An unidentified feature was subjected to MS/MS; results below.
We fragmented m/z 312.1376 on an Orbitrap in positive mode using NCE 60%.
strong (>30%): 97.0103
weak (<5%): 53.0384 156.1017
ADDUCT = [M+H]+
NEUTRAL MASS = 311.1304
PRECURSOR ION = C14H22N3O3S+
FRAGMENTS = 156.1017 C8H14NO2+, 97.0103 C5H5S+
FORMULA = C14H21N3O3S
RDBE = 6
GROUPS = methoxy; urea; carbamate; piperidine; thiophene
SMILES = COC(=O)N1CCC(CNC(=O)NCc2cccs2)CC1
